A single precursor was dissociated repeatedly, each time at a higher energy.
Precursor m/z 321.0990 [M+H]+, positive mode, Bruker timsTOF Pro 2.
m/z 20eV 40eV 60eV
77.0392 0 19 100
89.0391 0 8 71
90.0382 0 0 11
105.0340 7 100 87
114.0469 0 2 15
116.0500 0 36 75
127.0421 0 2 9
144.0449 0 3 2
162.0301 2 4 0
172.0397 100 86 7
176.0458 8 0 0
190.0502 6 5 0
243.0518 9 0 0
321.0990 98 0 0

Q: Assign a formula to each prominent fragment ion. 116.0500 C8H6N+, 77.0392 C6H5+
Formula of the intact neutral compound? C17H12N4O3
Predicted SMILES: COc1ncccc1-c1noc(-c2cc(-c3ccccc3)on2)n1
